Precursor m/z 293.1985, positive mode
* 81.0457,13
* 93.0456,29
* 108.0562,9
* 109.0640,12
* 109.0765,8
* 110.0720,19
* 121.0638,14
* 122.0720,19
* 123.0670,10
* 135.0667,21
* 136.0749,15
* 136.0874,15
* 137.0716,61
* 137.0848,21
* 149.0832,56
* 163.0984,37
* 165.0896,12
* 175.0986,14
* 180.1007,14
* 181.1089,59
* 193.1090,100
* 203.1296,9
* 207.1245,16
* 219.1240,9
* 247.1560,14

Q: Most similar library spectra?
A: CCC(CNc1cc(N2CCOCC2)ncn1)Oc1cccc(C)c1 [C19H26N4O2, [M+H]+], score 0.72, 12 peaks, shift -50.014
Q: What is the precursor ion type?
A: [M+H]+
Q: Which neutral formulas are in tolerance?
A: C13H29N2O3P (-1.2 ppm), C14H29ClN2O2 (-1.8 ppm), C15H24N4O2 (+4.4 ppm), C14H28O6 (+9.0 ppm), C8H21FN10O (+9.7 ppm); 12 CHNOPSFCl formulas within 10 ppm
Q: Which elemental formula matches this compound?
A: C15H24N4O2
Q: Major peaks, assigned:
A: 207.1245 C10H15N4O+, 193.1090 C9H13N4O+, 181.1089 C8H13N4O+, 163.0984 C8H11N4+, 149.0832 C7H9N4+, 135.0667 C6H7N4+, 122.0720 C6H8N3+, 110.0720 C5H8N3+
Q: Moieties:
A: alcohol; piperidine; morpholine; pyrimidine
Q: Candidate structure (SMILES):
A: CC1C(CO)CCCN1c1cc(N2CCOCC2)ncn1
Q: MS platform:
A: Bruker timsTOF Pro 2
Q: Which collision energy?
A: 60 eV
